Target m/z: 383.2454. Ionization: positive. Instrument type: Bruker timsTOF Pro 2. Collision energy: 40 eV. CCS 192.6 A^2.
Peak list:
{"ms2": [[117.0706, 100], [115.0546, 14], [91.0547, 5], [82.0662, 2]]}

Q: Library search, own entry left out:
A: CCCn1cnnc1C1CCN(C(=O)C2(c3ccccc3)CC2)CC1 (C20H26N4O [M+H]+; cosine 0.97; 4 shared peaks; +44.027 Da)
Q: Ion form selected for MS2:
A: [M+H]+
Q: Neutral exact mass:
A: 382.2369
Q: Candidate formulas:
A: C19H39FO2S2 (+1.5 ppm), C22H30N4O2 (+3.3 ppm), C12H34N10S2 (-7.4 ppm), C20H29F3N4 (+9.7 ppm); 41 CHNOPSFCl formulas within 10 ppm
Q: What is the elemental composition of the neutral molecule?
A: C22H30N4O2
Q: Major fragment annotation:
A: 117.0706 C9H9+; 115.0546 C9H7+; 91.0547 C7H7+
Q: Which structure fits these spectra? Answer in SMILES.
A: CC(=O)N1CCC2C(C1)NC(=O)N2C1CCN(CC=Cc2ccccc2)CC1
Q: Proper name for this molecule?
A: 5-acetyl-1-[1-(3-phenylprop-2-en-1-yl)piperidin-4-yl]-octahydro-1H-imidazo[4,5-c]pyridin-2-one
